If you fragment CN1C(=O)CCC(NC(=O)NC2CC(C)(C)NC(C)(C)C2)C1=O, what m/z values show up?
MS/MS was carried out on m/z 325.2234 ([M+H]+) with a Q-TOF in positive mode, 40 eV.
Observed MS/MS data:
# high (30-100%)
81.070 [C6H9+] 84.045 [C4H6NO+] 84.081 [C5H10N+] 123.117 [C9H15+] 141.066 [C6H9N2O2+] 155.045 [C6H7N2O3+] 169.061 [C7H9N2O3+]
# mid (5-30%)
79.055 [C6H7+] 95.086 [C7H11+] 98.061 [C5H8NO+] 110.060 [C6H8NO+] 127.050 [C5H7N2O2+] 186.088 [C7H12N3O3+] 252.134 [C12H18N3O3+]
# low (0-5%)
82.029 [C4H4NO+] 221.093 [C11H13N2O3+]
